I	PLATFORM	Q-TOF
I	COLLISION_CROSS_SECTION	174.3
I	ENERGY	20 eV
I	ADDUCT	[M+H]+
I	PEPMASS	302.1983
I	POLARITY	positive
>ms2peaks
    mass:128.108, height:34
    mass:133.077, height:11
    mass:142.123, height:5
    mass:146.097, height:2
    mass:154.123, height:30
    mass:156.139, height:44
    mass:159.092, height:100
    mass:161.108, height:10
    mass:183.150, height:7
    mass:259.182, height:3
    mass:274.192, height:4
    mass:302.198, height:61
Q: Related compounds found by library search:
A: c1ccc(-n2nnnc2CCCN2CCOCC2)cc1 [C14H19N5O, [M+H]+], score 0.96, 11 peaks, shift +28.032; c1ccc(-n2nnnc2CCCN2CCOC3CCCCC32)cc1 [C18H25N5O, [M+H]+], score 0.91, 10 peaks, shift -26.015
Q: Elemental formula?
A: C16H23N5O
Q: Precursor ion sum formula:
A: C16H24N5O+
Q: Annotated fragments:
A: 156.139 C9H18NO+, 154.123 C9H16NO+, 142.123 C8H16NO+, 128.108 C7H14NO+
Q: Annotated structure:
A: CC1CN(CCCc2nnnn2-c2ccccc2)CC(C)O1
